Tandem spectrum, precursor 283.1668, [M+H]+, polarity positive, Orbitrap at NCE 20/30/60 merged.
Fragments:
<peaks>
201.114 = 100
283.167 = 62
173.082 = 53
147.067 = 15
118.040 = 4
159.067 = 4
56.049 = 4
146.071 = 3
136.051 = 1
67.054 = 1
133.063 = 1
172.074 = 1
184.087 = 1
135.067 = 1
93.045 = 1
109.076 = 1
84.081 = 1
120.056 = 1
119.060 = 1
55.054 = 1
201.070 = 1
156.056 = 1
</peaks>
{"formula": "C15H18N6", "smiles": "Cc1cnn(C2CCCN(c3ncnc4[nH]ccc34)C2)c1"}
